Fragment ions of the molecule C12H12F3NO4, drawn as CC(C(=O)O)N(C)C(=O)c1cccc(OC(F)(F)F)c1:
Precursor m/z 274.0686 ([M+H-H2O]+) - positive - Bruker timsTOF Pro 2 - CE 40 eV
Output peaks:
strong (>30%): 189.0164
medium (5-30%): 189.0223 161.0178 95.0321 189.0332 161.0228
weak (<5%): 190.0132 109.0453
CCS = 154.0
